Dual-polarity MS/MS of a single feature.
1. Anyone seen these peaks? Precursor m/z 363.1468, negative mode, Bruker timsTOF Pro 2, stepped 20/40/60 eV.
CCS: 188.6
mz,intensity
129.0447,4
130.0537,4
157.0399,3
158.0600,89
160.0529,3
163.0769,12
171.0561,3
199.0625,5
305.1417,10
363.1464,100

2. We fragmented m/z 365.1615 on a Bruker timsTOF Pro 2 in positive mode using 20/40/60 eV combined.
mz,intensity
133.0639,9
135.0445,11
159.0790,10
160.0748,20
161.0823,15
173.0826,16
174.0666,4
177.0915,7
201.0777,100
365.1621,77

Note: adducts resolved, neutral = 364.1541 from 363.1468 as [M-H]-; 364.1542 from 365.1615 as [M+H]+.
FORMULA: C20H20N4O3
FRAGMENTS: from the [M-H]- precursor, 305.1417 C18H17N4O-; 199.0625 C10H7N4O-; 163.0769 C10H11O2-; 158.0600 C10H8NO-; 129.0447 C8H5N2-
SMILES: CC1(C)Cc2cccc(OCC(=O)Nc3ccc(-c4nnc[nH]4)cc3)c2O1
